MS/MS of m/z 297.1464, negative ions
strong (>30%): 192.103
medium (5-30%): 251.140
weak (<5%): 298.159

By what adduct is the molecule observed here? [M+HCOO]-. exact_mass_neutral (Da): 252.1474. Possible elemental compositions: C13H20N2O3 (+3.2 ppm), C11H25O4P (-3.4 ppm), C7H21N6O2P (+7.3 ppm); 9 CHNOPSFCl formulas within 10 ppm. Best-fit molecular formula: C13H20N2O3. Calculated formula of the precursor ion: C14H21N2O5-. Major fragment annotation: 251.140 C13H19N2O3-; 192.103 C11H14NO2-. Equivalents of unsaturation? 5. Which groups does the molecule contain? amide; alcohol; piperidine. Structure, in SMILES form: NC(=O)CC1(O)CCCN(C(=O)C2CC=CC2)C1. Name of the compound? 2-[1-(cyclopent-3-ene-1-carbonyl)-3-hydroxypiperidin-3-yl]acetamide. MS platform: Bruker timsTOF Pro 2. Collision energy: 20 eV. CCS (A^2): 166.8.
